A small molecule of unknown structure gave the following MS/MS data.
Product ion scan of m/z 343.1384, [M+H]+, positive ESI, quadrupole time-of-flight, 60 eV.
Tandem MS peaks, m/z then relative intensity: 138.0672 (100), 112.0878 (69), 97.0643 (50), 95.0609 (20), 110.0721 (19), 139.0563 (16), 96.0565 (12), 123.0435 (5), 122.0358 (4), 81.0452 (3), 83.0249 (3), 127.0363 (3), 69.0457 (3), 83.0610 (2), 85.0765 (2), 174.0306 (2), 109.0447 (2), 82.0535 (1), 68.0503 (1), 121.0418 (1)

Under [M+H]+, neutral M equals 343.1384 - 1.0073 = 342.1311 Da.
Of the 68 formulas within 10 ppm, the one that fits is C15H17F3N4O2 (+2.2 ppm, RDBE 8).
Interpreting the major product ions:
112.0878 C5H10N3+, loss of C10H8F3NO2
95.0609 C5H7N2+, loss of C10H11F3N2O2
81.0452 C4H5N2+, loss of C11H13F3N2O2
Explained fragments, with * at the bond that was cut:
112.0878 *Nc1cc(C)nn1C
95.0609 *c1cc(C)nn1C
With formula C15H17F3N4O2, the structure that explains the spectrum is COc1ccc(C(NC(=O)Nc2cc(C)nn2C)C(F)F)cc1F.
